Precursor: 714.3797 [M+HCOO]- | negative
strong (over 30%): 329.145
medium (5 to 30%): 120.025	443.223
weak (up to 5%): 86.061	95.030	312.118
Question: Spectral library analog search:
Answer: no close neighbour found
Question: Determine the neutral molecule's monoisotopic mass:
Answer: 669.3814
Question: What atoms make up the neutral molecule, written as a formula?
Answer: C35H49F2N7O4
Question: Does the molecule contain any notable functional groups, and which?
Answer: amide; guanidine; benzene ring; aryl fluoride
Question: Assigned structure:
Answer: CCC(CC)(NC(=O)C(C)C)C(=O)NC(CCCN=C(N)N)C(=O)NC1(C(=O)NC(c2ccc(F)cc2)c2ccc(F)cc2)CCCC1
Question: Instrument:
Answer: Orbitrap ID-X
Question: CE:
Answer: NCE 60
